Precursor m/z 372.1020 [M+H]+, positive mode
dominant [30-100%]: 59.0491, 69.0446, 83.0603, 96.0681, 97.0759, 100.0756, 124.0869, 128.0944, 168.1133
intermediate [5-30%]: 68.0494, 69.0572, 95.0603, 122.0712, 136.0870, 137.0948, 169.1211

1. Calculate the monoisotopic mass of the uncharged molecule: 371.0951
2. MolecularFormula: C15H18FN3O5S
3. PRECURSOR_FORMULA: C15H19FN3O5S+
4. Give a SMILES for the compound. COCCn1nc(C)c(NS(=O)(=O)c2ccc(C(=O)O)c(F)c2)c1C
5. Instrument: Orbitrap ID-X
6. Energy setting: 45% (normalized)
